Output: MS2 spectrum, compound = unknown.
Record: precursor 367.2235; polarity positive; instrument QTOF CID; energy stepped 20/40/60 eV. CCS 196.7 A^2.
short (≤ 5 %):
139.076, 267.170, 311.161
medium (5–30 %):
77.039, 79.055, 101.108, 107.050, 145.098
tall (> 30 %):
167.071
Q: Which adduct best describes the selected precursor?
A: [M+H]+
Q: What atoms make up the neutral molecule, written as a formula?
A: C19H30N2O5
Q: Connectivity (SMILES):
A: COC(=O)c1oc(C(C)N2CCN(C(=O)OC(C)(C)C)C(C)C2)cc1C
